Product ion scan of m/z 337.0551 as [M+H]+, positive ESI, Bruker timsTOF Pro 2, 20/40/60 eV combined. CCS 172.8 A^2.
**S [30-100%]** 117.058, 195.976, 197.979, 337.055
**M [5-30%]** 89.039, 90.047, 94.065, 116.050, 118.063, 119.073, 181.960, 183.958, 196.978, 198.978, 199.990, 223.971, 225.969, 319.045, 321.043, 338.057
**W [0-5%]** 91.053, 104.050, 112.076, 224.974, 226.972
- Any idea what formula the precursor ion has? C15H18BrN2O2+
- what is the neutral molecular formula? C15H17BrN2O2
- What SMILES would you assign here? O=C(N1CC(O)C2(CC2)C1)C1(c2cncc(Br)c2)CC1
